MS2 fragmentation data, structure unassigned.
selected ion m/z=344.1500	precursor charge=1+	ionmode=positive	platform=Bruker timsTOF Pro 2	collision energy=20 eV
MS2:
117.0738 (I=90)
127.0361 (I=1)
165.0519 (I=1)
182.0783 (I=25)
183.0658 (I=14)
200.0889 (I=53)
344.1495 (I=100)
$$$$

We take [M+H]+, so the intact neutral weighs 344.1500 - 1.0073 = 343.1427 Da.
Accurate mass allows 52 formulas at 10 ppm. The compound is C17H23F2NO2S (+2.8 ppm, 6 rings plus double bonds).
Going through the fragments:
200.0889 C10H12F2NO+, loss of C7H12OS
182.0783 C10H10F2N+, loss of C7H14O2S
117.0738 C6H13S+, loss of C11H11F2NO2
The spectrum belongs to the C17H23F2NO2S compound CCSC(C(=O)NC1CCOC1c1ccc(F)c(F)c1)C(C)C.
